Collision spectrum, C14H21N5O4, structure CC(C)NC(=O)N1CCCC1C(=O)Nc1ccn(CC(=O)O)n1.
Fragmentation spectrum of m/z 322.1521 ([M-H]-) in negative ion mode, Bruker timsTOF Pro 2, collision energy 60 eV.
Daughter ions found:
       m/e  INTENSITY assignment
   81.0340       1000     C5H5O-
   85.0410         31   C3H5N2O-
   96.0574        330    C4H6N3-
  108.0207        145   C4H2N3O-
  113.0718        385   C5H9N2O-
  138.0669         43   C6H8N3O-
  153.0671         41  C7H9N2O2-
  165.0782         57   C7H9N4O-
  193.1098         34  C9H13N4O-
